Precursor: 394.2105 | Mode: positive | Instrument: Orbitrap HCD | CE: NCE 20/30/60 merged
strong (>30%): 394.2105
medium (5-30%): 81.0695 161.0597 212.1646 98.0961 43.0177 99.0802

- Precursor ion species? [M+Na]+
- Which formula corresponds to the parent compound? C21H29N3O3
- Formula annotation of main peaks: 212.1646 C12H22NO2+, 98.0961 C6H12N+, 81.0695 C6H9+
- what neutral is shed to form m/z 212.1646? C9H7N2NaO
- Which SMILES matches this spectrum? Cc1ccc(-c2nnc(CN3CCC(OCC4CCCCO4)CC3)o2)cc1
